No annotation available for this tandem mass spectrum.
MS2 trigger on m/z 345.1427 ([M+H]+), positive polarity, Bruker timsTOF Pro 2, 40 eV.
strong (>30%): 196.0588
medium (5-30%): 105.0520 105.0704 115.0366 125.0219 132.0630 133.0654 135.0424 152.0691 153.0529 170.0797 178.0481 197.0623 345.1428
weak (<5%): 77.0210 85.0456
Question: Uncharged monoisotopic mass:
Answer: 344.1348
Question: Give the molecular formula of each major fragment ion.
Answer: 196.0588 C7H9F3NO2+; 170.0797 C6H11F3NO+; 153.0529 C6H8F3O+; 152.0691 C6H9F3N+; 135.0424 C6H6F3+; 132.0630 C6H8F2N+; 125.0219 C4H4F3O+; 115.0366 C3H6F3O+
Question: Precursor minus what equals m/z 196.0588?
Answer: C9H11NO
Question: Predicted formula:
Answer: C16H19F3N2O3
Question: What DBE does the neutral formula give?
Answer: 7
Question: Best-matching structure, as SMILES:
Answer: O=C(NC1COc2ccccc2C1)N1CCC(O)(C(F)(F)F)CC1
